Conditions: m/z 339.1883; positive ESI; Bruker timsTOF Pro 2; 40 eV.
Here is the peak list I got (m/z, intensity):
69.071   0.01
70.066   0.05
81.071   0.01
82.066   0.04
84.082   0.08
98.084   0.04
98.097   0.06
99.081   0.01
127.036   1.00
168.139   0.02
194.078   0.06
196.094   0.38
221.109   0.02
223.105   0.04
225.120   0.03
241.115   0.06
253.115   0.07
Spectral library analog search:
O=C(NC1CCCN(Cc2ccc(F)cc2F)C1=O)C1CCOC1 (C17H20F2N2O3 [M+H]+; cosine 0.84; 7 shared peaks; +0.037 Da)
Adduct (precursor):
[M+H]+
Neutral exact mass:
338.1806
Candidate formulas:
C18H24F2N2O2 (+1.3 ppm), C17H29ClF2O2 (-4.1 ppm), C15H31ClN2O2S (+4.6 ppm), C24H22N2 (+8.1 ppm); 35 CHNOPSFCl formulas within 10 ppm
State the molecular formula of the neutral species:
C18H24F2N2O2
Top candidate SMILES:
CC(NC1CCCN(Cc2ccc(F)cc2F)C1=O)C1CCOC1
Assigned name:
1-[(2,4-difluorophenyl)methyl]-3-{[1-(oxolan-3-yl)ethyl]amino}piperidin-2-one
